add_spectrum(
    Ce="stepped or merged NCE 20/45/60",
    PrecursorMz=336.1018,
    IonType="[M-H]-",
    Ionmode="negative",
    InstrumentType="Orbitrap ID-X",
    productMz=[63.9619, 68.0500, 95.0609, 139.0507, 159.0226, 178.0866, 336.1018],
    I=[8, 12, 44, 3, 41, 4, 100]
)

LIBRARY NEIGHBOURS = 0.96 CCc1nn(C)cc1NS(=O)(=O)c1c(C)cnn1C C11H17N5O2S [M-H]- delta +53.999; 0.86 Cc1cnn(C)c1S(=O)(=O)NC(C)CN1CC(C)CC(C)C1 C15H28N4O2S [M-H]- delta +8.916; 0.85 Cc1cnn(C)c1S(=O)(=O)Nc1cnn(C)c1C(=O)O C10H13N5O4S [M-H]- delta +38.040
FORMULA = C15H19N3O4S
SMILES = c1(CCCC(=O)O)ccc(NS(=O)(=O)c2c(C)cnn2C)cc1
